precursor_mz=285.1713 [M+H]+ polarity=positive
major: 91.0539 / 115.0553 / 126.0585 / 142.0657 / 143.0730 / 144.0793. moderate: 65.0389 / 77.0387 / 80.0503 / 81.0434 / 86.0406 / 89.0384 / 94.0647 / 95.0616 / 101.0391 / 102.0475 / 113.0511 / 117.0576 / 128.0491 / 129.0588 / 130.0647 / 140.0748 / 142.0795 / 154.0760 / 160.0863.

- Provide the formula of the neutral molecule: C16H20N4O
- Fingerprint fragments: 77.0387 = phenyl
- Structure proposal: n1nc(CN2CC(O)C3(CC3)C2)cn1-c1ccccc1C
- Compound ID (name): 5-{[1-(2-methylphenyl)-1H-1,2,3-triazol-4-yl]methyl}-5-azaspiro[2.4]heptan-7-ol
- Instrument: Bruker timsTOF Pro 2
- Which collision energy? 60 eV
- CCS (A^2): 174.5
